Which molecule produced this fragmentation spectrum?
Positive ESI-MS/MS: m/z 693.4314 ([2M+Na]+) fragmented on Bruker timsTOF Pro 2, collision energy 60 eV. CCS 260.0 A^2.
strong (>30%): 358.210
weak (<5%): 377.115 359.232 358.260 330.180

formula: C18H29N3O3
groups: ester, tertiary amine, piperidine, imidazole
smiles: CCOC(=O)c1[nH]c(C2CCN(CC3CCOCC3)CC2)nc1C
